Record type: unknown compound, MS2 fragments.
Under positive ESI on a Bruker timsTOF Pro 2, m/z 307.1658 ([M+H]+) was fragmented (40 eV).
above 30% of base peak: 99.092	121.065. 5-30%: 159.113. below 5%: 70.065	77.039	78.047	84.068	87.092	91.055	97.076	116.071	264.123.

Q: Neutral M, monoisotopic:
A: 306.1580
Q: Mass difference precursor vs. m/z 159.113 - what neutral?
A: C9H8O2
Q: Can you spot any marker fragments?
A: 121.065 = methoxybenzyl; 91.055 = benzyl/tropylium; 77.039 = phenyl
Q: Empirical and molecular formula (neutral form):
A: C16H22N2O4
Q: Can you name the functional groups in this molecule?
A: carboxylic acid; amide; methoxy; tertiary amine; benzene ring; piperazine
Q: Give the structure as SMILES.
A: COc1ccc(CC(=O)N2CCN(CCC(=O)O)CC2)cc1
Q: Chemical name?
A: 3-{4-[2-(4-methoxyphenyl)acetyl]piperazin-1-yl}propanoic acid
